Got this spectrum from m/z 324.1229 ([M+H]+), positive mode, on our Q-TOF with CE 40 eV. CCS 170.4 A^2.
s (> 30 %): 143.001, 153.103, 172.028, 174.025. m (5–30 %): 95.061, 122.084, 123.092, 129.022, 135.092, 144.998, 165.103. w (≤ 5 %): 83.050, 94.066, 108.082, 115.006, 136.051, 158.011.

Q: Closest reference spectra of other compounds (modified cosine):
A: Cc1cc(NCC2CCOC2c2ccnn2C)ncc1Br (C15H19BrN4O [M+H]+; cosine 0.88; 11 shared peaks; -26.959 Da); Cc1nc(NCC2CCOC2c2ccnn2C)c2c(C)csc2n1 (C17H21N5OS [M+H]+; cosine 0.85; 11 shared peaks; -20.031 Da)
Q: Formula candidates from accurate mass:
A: C14H18ClN5O2 (+2.2 ppm), C12H22NO7P (+6.9 ppm), C17H16F3NO2 (+7.1 ppm); 52 CHNOPSFCl formulas within 10 ppm
Q: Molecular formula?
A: C14H18ClN5O2
Q: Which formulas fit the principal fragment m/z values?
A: 172.028 C6H7ClN3O+, 153.103 C8H13N2O+, 143.001 C5H4ClN2O+
Q: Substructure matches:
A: methoxy, pyrazole, pyrimidine, aryl chloride
Q: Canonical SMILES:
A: COc1ncc(Cl)c(NCC2CCOC2c2ccnn2C)n1
